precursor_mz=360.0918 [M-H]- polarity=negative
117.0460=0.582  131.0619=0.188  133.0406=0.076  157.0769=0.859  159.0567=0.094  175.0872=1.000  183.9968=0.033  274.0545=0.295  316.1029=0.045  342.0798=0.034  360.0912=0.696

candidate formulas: C18H17ClFN3O2 (-0.7 ppm), C13H26Cl2NO4P (+3.9 ppm), C16H16ClF4N3 (+6.1 ppm); 98 CHNOPSFCl formulas within 10 ppm
formula: C18H17ClFN3O2
fragments: 274.0545 C14H10ClFN3-; 175.0872 C10H11N2O-; 157.0769 C10H9N2-; 131.0619 C8H7N2-; 117.0460 C7H5N2-
rdbe: 11
smiles: CC1(C)C(=O)Nc2ccccc2N1C(=O)CNc1ccc(F)c(Cl)c1
instrument: Bruker timsTOF Pro 2
collision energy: stepped 20/40/60 eV
ccs: 185.1
